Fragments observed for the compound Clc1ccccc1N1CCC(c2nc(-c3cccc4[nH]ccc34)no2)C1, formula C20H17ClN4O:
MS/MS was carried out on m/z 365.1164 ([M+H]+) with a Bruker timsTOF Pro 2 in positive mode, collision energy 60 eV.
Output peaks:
strong (>30%): 138.011 [C7H5ClN+] 111.000 [C6H4Cl+]
medium (5-30%): 180.058 [C10H11ClN+] 116.050 [C8H6N+] 140.026 [C7H7ClN+] 143.072 [C10H9N+] 144.081 [C10H10N+] 130.065 [C9H8N+] 117.057 [C8H7N+] 178.042 [C10H9ClN+] 156.056 [C9H6N3+] 164.027 [C9H7ClN+] 145.088 [C10H11N+] 104.050 [C7H6N+]
weak (<5%): 75.023 [C6H3+] 115.054 [C9H7+] 89.039 [C7H5+] 77.039 [C6H5+]
